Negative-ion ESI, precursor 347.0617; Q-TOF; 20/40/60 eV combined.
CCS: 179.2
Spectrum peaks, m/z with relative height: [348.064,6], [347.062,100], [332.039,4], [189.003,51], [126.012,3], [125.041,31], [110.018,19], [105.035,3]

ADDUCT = [M-H]-
FORMULA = C15H13FN4O3S
SMILES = COc1ccc(S(=O)(=O)Nc2cc(-c3ccncc3)n[nH]2)cc1F
